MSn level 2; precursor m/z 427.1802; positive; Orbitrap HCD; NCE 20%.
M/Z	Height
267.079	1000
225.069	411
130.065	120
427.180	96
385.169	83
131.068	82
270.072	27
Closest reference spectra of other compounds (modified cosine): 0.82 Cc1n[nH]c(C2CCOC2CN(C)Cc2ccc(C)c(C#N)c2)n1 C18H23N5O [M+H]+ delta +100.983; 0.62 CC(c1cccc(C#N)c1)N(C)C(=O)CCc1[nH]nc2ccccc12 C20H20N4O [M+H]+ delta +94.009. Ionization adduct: [M+H]+. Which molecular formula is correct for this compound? C22H26N4O3S. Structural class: Organoheterocyclic compounds > Indoles and derivatives > Indoles. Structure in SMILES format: CC(=O)N(CC1CCCO1)c1nc(C)c(C(=O)NCCc2c[nH]c3ccccc23)s1.
